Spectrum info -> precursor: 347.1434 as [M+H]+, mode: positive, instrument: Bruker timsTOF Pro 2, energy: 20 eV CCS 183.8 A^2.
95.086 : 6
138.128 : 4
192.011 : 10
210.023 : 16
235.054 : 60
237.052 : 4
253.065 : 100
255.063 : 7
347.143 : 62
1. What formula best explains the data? C18H22N2O3S
2. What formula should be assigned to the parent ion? C18H23N2O3S+
3. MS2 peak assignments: 253.065 C11H13N2O3S+, 235.054 C11H11N2O2S+, 192.011 C9H6NO2S+, 138.128 C9H16N+, 95.086 C7H11+
4. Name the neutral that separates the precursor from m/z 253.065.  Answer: C7H10
5. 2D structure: Cc1oc(-c2cccs2)nc1C(=O)N1CCOC2(CCCCC2)C1
